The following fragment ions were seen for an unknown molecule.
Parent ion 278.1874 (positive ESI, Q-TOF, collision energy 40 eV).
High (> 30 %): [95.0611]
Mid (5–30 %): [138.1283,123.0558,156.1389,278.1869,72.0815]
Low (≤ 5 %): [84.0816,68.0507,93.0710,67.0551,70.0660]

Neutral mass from [M+H]+: 278.1874 - 1.0073 = 277.1801 Da.
At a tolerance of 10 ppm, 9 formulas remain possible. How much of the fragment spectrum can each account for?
C8H23N9S +1.5 ppm, 62%
C15H23N3O2 +4.0 ppm, 89%
C10H21F2N7 -9.1 ppm, 73%
C8H20FN9O +9.5 ppm, 64%
Since C15H23N3O2 explains more fragment intensity than any rival, it was chosen (+4.0 ppm, RDBE 6).
Consistent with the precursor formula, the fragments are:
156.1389 C9H18NO+, loss of C6H6N2O
138.1283 C9H16N+, loss of C6H8N2O2
123.0558 C6H7N2O+, loss of C9H17NO
95.0611 C5H7N2+, loss of C10H17NO2
84.0816 C5H10N+, loss of C10H14N2O2
72.0815 C4H10N+, loss of C11H14N2O2
Bond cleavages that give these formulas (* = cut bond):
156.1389 *N1CC(C)(C)OC2CCCC21
123.0558 *C(=O)Cc1cnn(C)c1
95.0611 *Cc1cnn(C)c1
So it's Cn1cc(CC(=O)N2CC(C)(C)OC3CCCC32)cn1, which fits C15H23N3O2.
Note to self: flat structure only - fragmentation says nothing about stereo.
